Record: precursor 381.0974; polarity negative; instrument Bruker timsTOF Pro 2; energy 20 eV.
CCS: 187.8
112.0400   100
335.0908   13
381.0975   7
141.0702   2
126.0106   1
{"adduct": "[M+HCOO]-", "formula": "C15H17ClN4O3", "smiles": "CNC(=O)C1CC(=O)N(C2CN(C(=O)c3ccc(Cl)cn3)C2)C1", "name": "1-[1-(5-chloropyridine-2-carbonyl)azetidin-3-yl]-N-methyl-5-oxopyrrolidine-3-carboxamide"}
